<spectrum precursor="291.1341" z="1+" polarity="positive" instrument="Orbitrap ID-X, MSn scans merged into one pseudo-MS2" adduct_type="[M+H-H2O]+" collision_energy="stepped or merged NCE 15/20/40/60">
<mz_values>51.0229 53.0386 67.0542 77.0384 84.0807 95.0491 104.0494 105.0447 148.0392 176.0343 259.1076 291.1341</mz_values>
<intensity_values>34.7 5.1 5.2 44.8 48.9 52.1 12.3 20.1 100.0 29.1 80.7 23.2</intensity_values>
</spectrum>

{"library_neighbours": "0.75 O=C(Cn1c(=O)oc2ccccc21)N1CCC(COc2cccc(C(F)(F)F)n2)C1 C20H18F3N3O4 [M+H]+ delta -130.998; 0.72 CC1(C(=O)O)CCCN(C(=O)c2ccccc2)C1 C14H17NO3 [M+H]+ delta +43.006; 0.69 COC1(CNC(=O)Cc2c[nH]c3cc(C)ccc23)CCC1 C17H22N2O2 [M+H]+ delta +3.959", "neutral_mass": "308.1372", "candidate_formulas": "C14H26FO2PS (-0.4 ppm), C15H20N2O5 (+0.5 ppm), C18H25ClS (+2.7 ppm), C8H18ClFN10 (-4.7 ppm); 18 CHNOPSFCl formulas within 5 ppm", "formula": "C15H20N2O5", "precursor_ion": "C15H19N2O4+", "neutral_losses": "CH4O (methanol) to 259.1076", "diagnostic_ions": "77.0384 = phenyl", "groups": "amide, alcohol, methoxy, benzene ring", "smiles": "COCCC(C)(O)CNC(=O)Cn1c(=O)oc2ccccc21"}
